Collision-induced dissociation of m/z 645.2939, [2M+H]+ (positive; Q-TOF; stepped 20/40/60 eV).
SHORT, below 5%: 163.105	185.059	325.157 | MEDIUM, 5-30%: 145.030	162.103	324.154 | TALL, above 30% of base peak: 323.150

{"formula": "C18H18N4O2", "fragments": "323.150 C18H19N4O2+, 162.103 C9H12N3+, 145.030 C9H5O2+", "smiles": "O=C(NCc1nnc(C2CC2)n1C1CC1)c1coc2ccccc12", "name": "N-[(4,5-dicyclopropyl-4H-1,2,4-triazol-3-yl)methyl]-1-benzofuran-3-carboxamide"}
